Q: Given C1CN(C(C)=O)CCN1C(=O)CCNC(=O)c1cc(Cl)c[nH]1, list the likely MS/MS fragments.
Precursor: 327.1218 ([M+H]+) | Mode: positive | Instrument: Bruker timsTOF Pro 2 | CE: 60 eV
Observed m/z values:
127.991 100
87.093 30
99.996 19
112.077 13
129.103 13
113.072 9
86.061 6
183.114 5
141.104 2
CCS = 179.8
